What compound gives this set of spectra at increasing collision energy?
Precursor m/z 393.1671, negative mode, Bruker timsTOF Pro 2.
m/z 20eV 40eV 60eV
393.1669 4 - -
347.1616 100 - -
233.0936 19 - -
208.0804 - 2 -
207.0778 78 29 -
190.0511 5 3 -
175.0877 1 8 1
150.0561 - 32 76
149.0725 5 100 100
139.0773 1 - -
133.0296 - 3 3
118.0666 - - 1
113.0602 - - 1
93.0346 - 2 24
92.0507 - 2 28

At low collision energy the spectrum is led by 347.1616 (C18H23N2O5-); at high energy, 149.0725 (C8H9N2O-) takes over.
{"adduct": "[M+HCOO]-", "formula": "C18H24N2O5", "smiles": "CNC(=O)c1cccc(OCC(=O)NC2CC(O)C23CCOCC3)c1"}
